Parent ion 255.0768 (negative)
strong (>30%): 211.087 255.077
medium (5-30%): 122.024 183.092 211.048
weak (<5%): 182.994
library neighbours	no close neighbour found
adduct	[M-H]-
formula	C14H12N2O3
fragments	211.087 C13H11N2O-, 183.092 C12H11N2-
name	3-methyl-2-(pyridine-4-amido)benzoic acid
smiles	c1cnccc1C(=O)Nc1c(C)cccc1C(=O)O
instrument	Orbitrap ID-X
collision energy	20% (normalized)
